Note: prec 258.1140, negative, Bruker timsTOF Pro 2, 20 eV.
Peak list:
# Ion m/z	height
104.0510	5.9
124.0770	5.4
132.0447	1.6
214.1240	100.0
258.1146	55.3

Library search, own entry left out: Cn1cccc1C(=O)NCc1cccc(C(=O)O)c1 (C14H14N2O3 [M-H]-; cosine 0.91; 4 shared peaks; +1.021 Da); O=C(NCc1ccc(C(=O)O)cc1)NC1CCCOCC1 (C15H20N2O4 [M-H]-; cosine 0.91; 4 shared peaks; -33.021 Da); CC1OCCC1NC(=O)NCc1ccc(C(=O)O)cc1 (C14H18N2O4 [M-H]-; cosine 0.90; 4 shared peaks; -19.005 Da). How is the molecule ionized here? [M-H]-. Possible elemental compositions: C15H17NO3 (+1.7 ppm), C10H18ClN5O (+5.0 ppm), C9H18N5O2P (+5.7 ppm), C8H14FN7O2 (+7.6 ppm), C13H14FN5 (-7.9 ppm); 13 CHNOPSFCl formulas within 10 ppm. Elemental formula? C15H17NO3. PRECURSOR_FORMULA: C15H16NO3-. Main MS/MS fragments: 214.1240 C14H16NO-, 124.0770 C7H10NO-, 104.0510 C7H6N-. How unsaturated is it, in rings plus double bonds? 8. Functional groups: carboxylic acid; amide; benzene ring. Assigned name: 3-[({[1,1'-bi(cyclopropane)]-2-yl}formamido)methyl]benzoic acid. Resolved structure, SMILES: O=C(O)c1cccc(CNC(=O)C2CC2C2CC2)c1.
